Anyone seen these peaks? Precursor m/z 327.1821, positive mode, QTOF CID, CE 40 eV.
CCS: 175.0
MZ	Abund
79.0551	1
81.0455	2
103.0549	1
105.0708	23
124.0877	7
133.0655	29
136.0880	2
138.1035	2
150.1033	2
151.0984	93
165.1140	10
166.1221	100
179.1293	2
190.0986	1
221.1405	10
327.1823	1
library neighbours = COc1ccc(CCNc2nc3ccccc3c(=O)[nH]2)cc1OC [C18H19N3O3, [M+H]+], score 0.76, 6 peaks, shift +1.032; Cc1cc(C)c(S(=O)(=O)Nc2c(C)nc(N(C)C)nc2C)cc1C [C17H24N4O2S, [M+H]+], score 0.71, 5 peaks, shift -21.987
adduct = [M+H]+
formula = C18H22N4O2
smiles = C1CC(C(=O)N(C)Cc2ccnc(N(C)C)n2)Oc2ccccc21
